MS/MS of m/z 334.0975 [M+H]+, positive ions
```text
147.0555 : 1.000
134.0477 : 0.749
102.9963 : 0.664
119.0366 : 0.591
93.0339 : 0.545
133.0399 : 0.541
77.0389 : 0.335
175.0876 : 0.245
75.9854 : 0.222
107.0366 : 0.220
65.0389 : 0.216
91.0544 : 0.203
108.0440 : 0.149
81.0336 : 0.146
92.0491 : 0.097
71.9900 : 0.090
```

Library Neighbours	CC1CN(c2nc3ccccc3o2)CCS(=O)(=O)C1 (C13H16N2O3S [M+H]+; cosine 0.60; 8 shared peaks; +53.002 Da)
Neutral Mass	333.0896
Formula	C14H15N5O3S
Name	3-(4-ethoxyphenyl)-5-[(3-methanesulfinyl-4H-1,2,4-triazol-4-yl)methyl]-1,2,4-oxadiazole
Smiles	CCOc1ccc(-c2noc(Cn3cnnc3S(C)=O)n2)cc1
Instrument	Bruker timsTOF Pro 2
Collision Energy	60 eV
Ccs	189.7
